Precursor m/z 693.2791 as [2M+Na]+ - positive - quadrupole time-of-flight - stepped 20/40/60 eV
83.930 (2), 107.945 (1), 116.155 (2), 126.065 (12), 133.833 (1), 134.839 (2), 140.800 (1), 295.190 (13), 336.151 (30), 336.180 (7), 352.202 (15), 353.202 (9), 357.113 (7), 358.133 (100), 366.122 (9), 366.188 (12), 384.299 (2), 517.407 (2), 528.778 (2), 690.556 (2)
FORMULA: C17H19F2N3O2
GROUPS: amide; benzene ring; piperidine; pyrazole; aryl fluoride
NAME: 2-(3,4-difluorophenoxy)-1-[3-(3-methyl-1H-pyrazol-5-yl)piperidin-1-yl]ethan-1-one
SMILES: Cc1cc(C2CCCN(C(=O)COc3ccc(F)c(F)c3)C2)[nH]n1
